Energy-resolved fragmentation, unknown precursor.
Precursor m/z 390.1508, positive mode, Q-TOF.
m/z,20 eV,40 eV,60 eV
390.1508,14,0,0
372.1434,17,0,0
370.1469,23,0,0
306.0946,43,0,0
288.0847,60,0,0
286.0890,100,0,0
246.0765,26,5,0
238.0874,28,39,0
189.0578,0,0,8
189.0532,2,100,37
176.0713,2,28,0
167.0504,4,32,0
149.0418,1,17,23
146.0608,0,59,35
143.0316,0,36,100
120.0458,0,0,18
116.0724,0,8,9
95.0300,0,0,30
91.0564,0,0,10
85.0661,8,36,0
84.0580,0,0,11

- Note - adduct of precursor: [M+H]+
- Dominant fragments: 372.1434 C18H21F3NO4+; 370.1469 C18H22F2NO5+; 306.0946 C13H15F3NO4+; 288.0847 C13H13F3NO3+; 286.0890 C13H14F2NO4+; 246.0765 C13H12NO4+; 189.0532 C9H8F3O+; 85.0661 C5H9O+
- Molecular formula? C18H22F3NO5
- Top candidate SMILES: CC(Oc1ccccc1C(F)(F)F)C(=O)N(CCC(=O)O)C1CCOCC1
